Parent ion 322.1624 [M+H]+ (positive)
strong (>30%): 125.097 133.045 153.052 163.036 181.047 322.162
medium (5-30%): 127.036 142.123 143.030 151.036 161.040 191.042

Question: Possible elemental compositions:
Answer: C10H23ClF3N5O (+2.5 ppm), C18H21F2NO2 (+3.4 ppm), C12H23F4NO4 (-3.7 ppm); 28 CHNOPSFCl formulas within 10 ppm
Question: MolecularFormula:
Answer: C18H21F2NO2
Question: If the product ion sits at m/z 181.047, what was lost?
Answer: C8H15NO
Question: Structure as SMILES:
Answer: CC1(C)C(NC(=O)C2CC2c2cccc(F)c2F)C2CCOC21
Question: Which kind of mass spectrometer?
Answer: Bruker timsTOF Pro 2
Question: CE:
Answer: 20/40/60 eV combined
Question: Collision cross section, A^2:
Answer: 173.1
